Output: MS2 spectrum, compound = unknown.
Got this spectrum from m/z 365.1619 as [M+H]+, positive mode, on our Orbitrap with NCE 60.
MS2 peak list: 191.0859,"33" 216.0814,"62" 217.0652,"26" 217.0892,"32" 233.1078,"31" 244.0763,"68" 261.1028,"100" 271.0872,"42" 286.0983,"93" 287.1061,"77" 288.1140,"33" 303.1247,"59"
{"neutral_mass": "364.1535", "formula": "C20H20N4O3", "rdbe": "13", "smiles": "CON=C(N)c1ccc(-c2ccc(-c3ccc(C(N)=NOC)cc3)o2)cc1"}
